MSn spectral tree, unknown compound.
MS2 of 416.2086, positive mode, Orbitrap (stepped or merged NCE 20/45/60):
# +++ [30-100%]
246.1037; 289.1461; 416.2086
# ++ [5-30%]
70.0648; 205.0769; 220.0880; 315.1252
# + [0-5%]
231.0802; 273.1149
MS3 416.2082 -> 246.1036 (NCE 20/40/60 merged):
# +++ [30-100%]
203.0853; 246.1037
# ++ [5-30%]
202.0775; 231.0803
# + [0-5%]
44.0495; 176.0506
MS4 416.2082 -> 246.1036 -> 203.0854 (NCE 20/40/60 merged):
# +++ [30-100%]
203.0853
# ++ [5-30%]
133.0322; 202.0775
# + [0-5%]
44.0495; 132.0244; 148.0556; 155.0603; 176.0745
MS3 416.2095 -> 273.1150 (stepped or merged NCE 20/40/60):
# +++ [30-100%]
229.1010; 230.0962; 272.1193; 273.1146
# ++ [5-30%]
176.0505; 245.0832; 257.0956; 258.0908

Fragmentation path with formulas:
C21H27FN5O3+ -(C8H14N2O2)-> C13H13FN3O+ -(C2H3O)-> C11H10FN3+
C21H27FN5O3+ -(C7H13NO2)-> C14H14FN4O+
Adduct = [M+H]+
Formula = C21H26FN5O3
Smiles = c1(F)c(-c2ccc(OC)cc2)ncnc1N1CCN(C(=O)NC2CCOCC2)CC1
Name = 4-[5-Fluoro-6-(4-methoxyphenyl)pyrimidin-4-yl]-N-(oxan-4-yl)piperazine-1-carboxamide
